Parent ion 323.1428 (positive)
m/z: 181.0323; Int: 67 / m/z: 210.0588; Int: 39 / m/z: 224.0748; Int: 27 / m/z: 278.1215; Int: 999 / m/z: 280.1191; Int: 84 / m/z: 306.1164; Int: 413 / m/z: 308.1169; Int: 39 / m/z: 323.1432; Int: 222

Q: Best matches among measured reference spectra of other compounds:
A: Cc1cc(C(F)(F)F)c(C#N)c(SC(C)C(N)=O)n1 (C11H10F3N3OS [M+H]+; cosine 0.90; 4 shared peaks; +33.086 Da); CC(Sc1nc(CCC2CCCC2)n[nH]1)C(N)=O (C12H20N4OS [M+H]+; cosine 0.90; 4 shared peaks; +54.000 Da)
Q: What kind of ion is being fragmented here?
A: [M+H]+
Q: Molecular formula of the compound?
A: C16H22N2O3S
Q: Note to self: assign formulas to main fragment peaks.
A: 308.1169 C15H20N2O3S+; 306.1164 C16H20NO3S+; 278.1215 C15H20NO2S+; 210.0588 C10H12NO2S+; 181.0323 C9H9O2S+
Q: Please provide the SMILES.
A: CC1CCC(C(N)=O)CN1S(=O)(=O)c1ccc2c(c1)CCC2
Q: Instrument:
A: Bruker timsTOF Pro 2
Q: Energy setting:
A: 20 eV
Q: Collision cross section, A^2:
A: 170.7
